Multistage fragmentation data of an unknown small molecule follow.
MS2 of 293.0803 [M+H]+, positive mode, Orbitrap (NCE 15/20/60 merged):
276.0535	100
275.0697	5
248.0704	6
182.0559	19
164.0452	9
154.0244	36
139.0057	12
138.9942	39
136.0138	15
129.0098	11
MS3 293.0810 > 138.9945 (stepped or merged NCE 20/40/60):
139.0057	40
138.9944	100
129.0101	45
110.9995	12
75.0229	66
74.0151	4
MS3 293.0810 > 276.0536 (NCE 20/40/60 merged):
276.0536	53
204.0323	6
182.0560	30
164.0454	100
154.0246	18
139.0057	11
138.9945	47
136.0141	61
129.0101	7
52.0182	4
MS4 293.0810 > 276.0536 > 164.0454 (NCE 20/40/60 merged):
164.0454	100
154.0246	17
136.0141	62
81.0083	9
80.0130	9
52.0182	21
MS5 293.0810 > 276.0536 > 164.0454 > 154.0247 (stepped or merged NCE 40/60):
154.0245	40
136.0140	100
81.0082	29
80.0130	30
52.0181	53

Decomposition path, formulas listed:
C13H14ClN4O2+ -(C6H10N4O)-> C7H4ClO+
C13H14ClN4O2+ -(H3N)-> C13H11ClN3O2+ -(C6H5Cl)-> C7H6N3O2+
Q: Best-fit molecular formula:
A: C13H13ClN4O2
Q: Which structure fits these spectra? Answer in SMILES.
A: CCn1cc(NC(=O)c2ccc(Cl)cc2)c(C(N)=O)n1
